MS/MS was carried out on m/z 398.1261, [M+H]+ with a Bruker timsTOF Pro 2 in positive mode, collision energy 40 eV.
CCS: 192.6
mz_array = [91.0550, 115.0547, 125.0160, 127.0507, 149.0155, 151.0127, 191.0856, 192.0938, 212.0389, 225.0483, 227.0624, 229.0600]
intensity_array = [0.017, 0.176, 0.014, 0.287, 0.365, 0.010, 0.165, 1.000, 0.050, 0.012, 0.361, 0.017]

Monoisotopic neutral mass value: 397.1193
Assign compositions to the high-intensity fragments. 227.0624 C15H12Cl+, 192.0938 C15H12+, 149.0155 C9H6Cl+
m/z 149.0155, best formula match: C9H6Cl+
Assigned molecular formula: C21H20ClN3O3
Rings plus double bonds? 13
Please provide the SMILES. CN1C(=O)CN(CC(=O)N2Cc3cc(Cl)ccc3CC2c2ccccc2)C1=O
